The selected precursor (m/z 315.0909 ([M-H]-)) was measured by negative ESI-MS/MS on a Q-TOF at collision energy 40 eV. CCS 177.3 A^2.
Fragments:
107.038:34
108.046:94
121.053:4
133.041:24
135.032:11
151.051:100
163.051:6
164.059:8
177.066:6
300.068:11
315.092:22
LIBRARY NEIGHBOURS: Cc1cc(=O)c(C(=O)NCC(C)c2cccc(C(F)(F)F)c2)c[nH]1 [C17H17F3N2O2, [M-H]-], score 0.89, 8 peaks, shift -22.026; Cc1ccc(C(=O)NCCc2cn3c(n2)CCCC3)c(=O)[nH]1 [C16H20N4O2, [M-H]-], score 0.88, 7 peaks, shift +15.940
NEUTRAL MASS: 316.0979
FORMULA: C17H17ClN2O2
FRAGMENTS: 151.051 C7H7N2O2-; 133.041 C7H5N2O-; 108.046 C6H6NO-
NAME: 3-[3-(3-chlorophenyl)pyrrolidine-1-carbonyl]-5-methylpyridin-4-ol
SMILES: Cc1cncc(C(=O)N2CCC(c3cccc(Cl)c3)C2)c1O
